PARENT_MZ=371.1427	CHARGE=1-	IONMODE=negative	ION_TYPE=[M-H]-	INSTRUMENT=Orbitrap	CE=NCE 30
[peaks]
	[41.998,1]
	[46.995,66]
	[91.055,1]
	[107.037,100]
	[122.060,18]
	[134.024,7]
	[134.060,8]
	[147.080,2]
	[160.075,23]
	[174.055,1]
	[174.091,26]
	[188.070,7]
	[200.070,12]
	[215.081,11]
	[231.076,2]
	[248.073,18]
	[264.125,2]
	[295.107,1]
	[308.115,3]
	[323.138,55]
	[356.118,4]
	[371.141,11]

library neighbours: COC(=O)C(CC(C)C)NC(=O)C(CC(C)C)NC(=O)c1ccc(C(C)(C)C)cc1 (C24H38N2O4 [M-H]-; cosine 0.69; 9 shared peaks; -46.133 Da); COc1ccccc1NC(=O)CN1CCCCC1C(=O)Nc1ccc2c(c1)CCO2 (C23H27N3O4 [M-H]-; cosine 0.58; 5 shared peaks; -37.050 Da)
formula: C20H24N2O3S
smiles: COc1ccc(NC(=O)C(CCSC)NC(=O)c2ccc(C)cc2)cc1
